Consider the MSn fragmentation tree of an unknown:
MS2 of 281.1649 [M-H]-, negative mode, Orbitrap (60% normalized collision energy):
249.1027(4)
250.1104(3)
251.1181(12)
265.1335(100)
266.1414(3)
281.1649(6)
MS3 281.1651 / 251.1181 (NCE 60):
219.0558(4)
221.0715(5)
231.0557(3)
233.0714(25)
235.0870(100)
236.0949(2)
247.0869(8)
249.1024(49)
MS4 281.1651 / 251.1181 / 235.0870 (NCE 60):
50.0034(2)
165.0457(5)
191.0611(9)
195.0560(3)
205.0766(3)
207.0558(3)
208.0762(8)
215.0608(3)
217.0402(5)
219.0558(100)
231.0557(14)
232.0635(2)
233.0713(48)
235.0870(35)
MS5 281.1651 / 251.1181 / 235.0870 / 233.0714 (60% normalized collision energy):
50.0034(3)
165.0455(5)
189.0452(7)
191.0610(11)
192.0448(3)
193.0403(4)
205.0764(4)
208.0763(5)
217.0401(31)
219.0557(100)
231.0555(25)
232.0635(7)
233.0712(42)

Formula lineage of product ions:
C18H21N2O-, minus C2H6 gives C16H15N2O-, minus CH4 gives C15H11N2O-, minus H2 gives C15H9N2O-
FORMULA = C18H22N2O
CLASS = Benzenoids > Benzene and substituted derivatives > Phenylpropanes
SMILES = CC(C)(C)c1cc(C=C(C#N)C#N)cc(C(C)(C)C)c1O
NAME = Malonoben
